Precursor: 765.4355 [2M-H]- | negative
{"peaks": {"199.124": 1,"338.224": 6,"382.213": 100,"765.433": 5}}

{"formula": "C22H29N3O3", "fragments": "382.213 C22H28N3O3-, 338.224 C21H28N3O-", "smiles": "c1cc(-n2nc(C)c(CCC(=O)O)c2C)ccc1C(=O)NC1CCCC1(C)C", "instrument": "Bruker timsTOF Pro 2", "collision_energy": "stepped 20/40/60 eV", "ccs": "274.5"}
